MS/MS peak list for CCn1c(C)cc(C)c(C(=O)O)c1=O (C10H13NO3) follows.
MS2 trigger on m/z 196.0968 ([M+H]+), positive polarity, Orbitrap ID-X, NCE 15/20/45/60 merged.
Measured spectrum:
+++ [> 30 %]:
94.065 [C6H8N+], 150.055 [C8H8NO2+], 168.066 [C8H10NO3+], 178.086 [C10H12NO2+], 196.097 [C10H14NO3+]
++ [5–30 %]:
42.034, 53.038, 67.054, 93.057 [C6H7N+]
+ [≤ 5 %]:
79.054, 95.049, 96.044
